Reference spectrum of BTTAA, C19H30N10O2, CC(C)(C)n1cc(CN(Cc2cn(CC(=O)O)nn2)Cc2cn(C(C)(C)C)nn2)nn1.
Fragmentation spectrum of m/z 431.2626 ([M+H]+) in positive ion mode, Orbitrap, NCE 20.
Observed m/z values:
• 107.0600 101 <C6H7N2+>
• 110.0960 79
• 141.0650 86
• 222.0980 115
• 278.1617 126
• 291.1316 68
• 294.1678 119 <C12H20N7O2+>
• 347.1940 138
• 375.2001 386 <C15H23N10O2+>
• 403.2563 144
• 431.2630 999 <C19H31N10O2+>
